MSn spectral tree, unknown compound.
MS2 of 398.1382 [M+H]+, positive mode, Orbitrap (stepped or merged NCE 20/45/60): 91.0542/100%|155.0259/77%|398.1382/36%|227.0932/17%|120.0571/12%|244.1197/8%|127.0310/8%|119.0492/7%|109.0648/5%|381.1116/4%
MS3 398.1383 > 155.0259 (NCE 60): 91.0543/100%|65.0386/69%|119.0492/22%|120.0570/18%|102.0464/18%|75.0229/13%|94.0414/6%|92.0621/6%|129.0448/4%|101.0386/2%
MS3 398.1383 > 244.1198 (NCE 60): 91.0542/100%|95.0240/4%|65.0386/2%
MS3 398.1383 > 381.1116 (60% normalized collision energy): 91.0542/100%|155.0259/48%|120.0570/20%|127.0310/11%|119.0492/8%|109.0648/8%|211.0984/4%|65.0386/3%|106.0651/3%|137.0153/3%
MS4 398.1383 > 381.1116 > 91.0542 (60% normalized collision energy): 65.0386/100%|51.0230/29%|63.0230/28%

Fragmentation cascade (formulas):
C20H21ClN5O2+ -(C12H13N5O)-> C8H8ClO+
C20H21ClN5O2+ -(C8H7ClO)-> C12H14N5O+
C20H21ClN5O2+ -(H3N)-> C20H18ClN4O2+ -(C13H11ClN4O2)-> C7H7+
1. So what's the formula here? C20H20ClN5O2
2. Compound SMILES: n1cc(C(N)=O)c(NCc2ccccc2)nc1NCCc1ccc(O)c(Cl)c1
